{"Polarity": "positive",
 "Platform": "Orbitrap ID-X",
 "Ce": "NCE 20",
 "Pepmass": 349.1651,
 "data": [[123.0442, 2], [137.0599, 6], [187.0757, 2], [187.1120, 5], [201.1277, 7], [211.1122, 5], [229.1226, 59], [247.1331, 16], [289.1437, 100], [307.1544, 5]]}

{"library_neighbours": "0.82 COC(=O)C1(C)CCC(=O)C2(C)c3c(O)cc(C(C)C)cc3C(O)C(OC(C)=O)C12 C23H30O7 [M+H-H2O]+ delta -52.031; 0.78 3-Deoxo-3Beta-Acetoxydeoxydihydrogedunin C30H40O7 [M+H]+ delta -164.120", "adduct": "[M+H]+", "formula": "C19H24O6", "class": "Prenol lipids / Sesquiterpenoids", "groups": "ester, ketone, furan", "smiles": "CC(=O)OC1CCC(C)C2(C)C(OC(C)=O)c3c(C)coc3C(=O)C12"}
